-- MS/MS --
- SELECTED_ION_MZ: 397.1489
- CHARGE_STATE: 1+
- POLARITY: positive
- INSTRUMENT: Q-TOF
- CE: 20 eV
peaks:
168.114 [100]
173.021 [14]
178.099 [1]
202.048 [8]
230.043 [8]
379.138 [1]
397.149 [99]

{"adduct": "[M+H]+", "formula": "C18H19F3N4O3", "precursor_ion": "C18H20F3N4O3+", "groups": "amide, benzene ring, pyrazole, trifluoromethyl", "smiles": "O=C(CNC(=O)c1ccccc1C(F)(F)F)Nc1cnn(CC2CCCO2)c1"}
